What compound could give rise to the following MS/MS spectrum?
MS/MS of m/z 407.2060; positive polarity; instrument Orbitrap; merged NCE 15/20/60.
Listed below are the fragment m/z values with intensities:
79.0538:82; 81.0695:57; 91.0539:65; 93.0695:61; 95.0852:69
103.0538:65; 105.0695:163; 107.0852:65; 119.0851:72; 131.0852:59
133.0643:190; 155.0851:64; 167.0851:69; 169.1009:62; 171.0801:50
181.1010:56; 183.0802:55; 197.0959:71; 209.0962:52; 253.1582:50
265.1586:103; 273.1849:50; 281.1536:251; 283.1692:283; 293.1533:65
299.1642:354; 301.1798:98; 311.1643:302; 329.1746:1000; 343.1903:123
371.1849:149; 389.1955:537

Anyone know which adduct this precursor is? [M+H]+
Neutral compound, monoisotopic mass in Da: 406.1992
Main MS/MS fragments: 389.1955 C22H29O6+; 329.1746 C20H25O4+; 311.1643 C20H23O3+; 299.1642 C19H23O3+; 283.1692 C19H23O2+
m/z 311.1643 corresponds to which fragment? C20H23O3+
Based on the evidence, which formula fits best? C22H30O7
In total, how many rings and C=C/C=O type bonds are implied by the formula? 8
Based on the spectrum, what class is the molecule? Prenol lipids
Identify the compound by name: Lasiokaurin
Propose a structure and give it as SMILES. C=C1C(=O)C23C(O)C1CCC2C12COC3(O)C(O)C1C(C)(C)CCC2OC(C)=O
